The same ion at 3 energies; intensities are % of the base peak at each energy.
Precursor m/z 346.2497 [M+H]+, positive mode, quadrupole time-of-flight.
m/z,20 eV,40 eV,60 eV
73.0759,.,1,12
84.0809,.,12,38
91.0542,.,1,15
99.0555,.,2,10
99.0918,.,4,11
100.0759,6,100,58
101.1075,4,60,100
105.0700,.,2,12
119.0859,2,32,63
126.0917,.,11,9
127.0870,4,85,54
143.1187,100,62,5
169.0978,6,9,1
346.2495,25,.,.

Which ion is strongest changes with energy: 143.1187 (C7H15N2O+) at the low end, 101.1075 (C5H13N2+) at the high end.
Q: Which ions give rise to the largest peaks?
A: 143.1187 C7H15N2O+, 127.0870 C6H11N2O+, 126.0917 C7H12NO+, 105.0700 C8H9+, 101.1075 C5H13N2+, 100.0759 C5H10NO+, 99.0918 C5H11N2+, 91.0542 C7H7+
Q: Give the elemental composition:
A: C20H31N3O2
Q: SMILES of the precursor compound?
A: CC(=O)N1CCCN(C(=O)NCC(C)(C)c2ccc(C)cc2C)CC1
